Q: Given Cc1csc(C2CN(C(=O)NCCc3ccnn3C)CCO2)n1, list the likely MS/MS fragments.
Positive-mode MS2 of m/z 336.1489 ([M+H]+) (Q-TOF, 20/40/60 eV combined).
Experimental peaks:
{"peakList": [
  {"Mz": 70.0296, "intensity": 0.06, "annotation": "C3H4NO+"},
  {"Mz": 72.0451, "intensity": 0.11, "annotation": "C3H6NO+"},
  {"Mz": 73.0114, "intensity": 0.05},
  {"Mz": 87.0563, "intensity": 0.02, "annotation": "C3H7N2O+"},
  {"Mz": 95.0610, "intensity": 0.02, "annotation": "C5H7N2+"},
  {"Mz": 100.0222, "intensity": 0.03, "annotation": "C4H6NS+"},
  {"Mz": 109.0766, "intensity": 0.38, "annotation": "C6H9N2+"},
  {"Mz": 112.0222, "intensity": 0.04, "annotation": "C5H6NS+"},
  {"Mz": 113.0298, "intensity": 0.08, "annotation": "C5H7NS+"},
  {"Mz": 114.0377, "intensity": 0.70, "annotation": "C5H8NS+"},
  {"Mz": 126.0376, "intensity": 0.04, "annotation": "C6H8NS+"},
  {"Mz": 140.0169, "intensity": 0.02, "annotation": "C6H6NOS+"},
  {"Mz": 140.0406, "intensity": 0.06, "annotation": "C6H8N2S+"},
  {"Mz": 142.0326, "intensity": 0.16, "annotation": "C6H8NOS+"},
  {"Mz": 152.0823, "intensity": 0.10, "annotation": "C7H10N3O+"},
  {"Mz": 167.0276, "intensity": 0.04, "annotation": "C7H7N2OS+"},
  {"Mz": 185.0747, "intensity": 1.00, "annotation": "C8H13N2OS+"},
  {"Mz": 195.1244, "intensity": 0.03, "annotation": "C9H15N4O+"},
  {"Mz": 211.0541, "intensity": 0.55, "annotation": "C9H11N2O2S+"},
  {"Mz": 336.1496, "intensity": 1.00, "annotation": "C15H22N5O2S+"}
]}
